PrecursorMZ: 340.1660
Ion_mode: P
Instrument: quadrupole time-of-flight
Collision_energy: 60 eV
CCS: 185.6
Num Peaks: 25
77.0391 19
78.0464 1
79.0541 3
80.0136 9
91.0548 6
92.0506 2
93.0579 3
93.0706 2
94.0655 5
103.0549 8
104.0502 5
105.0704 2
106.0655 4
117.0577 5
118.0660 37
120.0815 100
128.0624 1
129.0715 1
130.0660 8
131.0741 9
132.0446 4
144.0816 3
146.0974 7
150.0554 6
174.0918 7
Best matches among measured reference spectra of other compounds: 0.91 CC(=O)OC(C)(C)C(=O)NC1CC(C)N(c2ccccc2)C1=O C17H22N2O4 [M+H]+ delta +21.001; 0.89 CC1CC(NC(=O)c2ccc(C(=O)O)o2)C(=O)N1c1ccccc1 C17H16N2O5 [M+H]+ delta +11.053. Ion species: [M+H]+. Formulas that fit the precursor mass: C19H21N3O3 (+1.3 ppm), C13H27Cl2N5O (-1.6 ppm), C14H30ClN3S2 (+5.2 ppm), C15H27ClFNO4 (-7.5 ppm); 45 CHNOPSFCl formulas within 10 ppm. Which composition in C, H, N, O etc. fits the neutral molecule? C19H21N3O3. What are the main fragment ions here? 120.0815 C8H10N+; 118.0660 C8H8N+; 77.0391 C6H5+. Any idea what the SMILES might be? C1CCc2noc(C(=O)NC3CC(C)N(c4ccccc4)C3=O)c2C1.
